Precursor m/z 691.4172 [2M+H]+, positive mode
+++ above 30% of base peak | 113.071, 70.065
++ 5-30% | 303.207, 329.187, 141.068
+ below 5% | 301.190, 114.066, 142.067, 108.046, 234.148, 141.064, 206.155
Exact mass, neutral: 345.2052. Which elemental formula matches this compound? C19H27N3O3. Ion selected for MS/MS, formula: C38H55N6O6+. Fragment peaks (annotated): 303.207 C18H27N2O2+, 113.071 C5H9N2O+, 70.065 C4H8N+. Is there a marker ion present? 70.065 = pyrrolinium (proline/pyrrolidine immonium). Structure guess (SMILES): NC(=O)N1CCCC1C(=O)Nc1ccc(OCC2CCCCC2)cc1. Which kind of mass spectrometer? Bruker timsTOF Pro 2. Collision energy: 60 eV. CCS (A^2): 271.8.
